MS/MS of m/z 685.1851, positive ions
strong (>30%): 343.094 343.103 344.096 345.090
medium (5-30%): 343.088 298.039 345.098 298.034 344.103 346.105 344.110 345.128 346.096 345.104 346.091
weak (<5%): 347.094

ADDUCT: [2M+H]+
FORMULA: C17H15ClN4O2
RDBE: 12
INSTRUMENT: Bruker timsTOF Pro 2
COLLISION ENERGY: 40 eV
CCS: 247.4
